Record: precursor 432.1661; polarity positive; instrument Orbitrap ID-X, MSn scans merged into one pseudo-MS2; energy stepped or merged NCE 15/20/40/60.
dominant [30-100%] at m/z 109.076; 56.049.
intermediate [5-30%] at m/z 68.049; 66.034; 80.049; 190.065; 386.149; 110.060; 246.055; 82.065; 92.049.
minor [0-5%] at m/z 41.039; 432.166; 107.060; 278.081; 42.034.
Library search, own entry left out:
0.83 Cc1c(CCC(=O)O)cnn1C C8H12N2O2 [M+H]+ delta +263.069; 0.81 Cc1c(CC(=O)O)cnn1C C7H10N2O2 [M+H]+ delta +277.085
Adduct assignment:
[M+H]+
Formula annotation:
C23H21N5O4
For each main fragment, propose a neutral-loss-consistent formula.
246.055 C16H8NO2+; 190.065 C14H8N+; 68.049 C4H6N+; 66.034 C4H4N+; 56.049 C3H6N+
Candidate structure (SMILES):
COC(=O)c1cccc(C#Cc2cccc(NC(=O)N3CCn4nnc(CO)c4C3)c2)c1
